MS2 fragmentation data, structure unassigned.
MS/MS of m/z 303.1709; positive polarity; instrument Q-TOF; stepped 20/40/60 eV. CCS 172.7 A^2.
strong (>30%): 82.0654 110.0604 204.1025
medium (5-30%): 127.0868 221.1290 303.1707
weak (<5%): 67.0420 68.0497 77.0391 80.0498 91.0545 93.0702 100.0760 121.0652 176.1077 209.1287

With [M+H]+ as the ion type, we get M = 303.1709 - 1.0073 = 302.1636.
We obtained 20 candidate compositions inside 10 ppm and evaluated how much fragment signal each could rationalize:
C10H22N8OS -0.3 ppm, 98%
C17H22N2O3 +1.9 ppm, 100%
C12H23ClN6O +4.8 ppm, 99%
C11H23N6O2P +5.3 ppm, 100%
C10H19FN8O2 +7.0 ppm, 100%
Tied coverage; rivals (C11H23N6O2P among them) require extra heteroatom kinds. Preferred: C17H22N2O3, +1.9 ppm, RDBE 8.
Taking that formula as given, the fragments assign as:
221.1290 C12H17N2O2+, loss of C5H6O
209.1287 C11H17N2O2+, loss of C6H6O
204.1025 C12H14NO2+, loss of C5H9NO
127.0868 C6H11N2O+, loss of C11H12O2
110.0604 C6H8NO+, loss of C11H15NO2
82.0654 C5H8N+, loss of C12H15NO3
Q: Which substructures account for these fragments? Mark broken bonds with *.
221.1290 *NC1CC(=O)N(CCOc2ccccc2)C1
209.1287 *CCN1CC(NC(=O)C2CCC2)CC1=O
204.1025 *C1CC(=O)N(CCOc2ccccc2)C1
127.0868 *CCN1CC(N*)CC1=O
Our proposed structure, O=C(NC1CC(=O)N(CCOc2ccccc2)C1)C1CCC1, matches the formula C17H22N2O3.
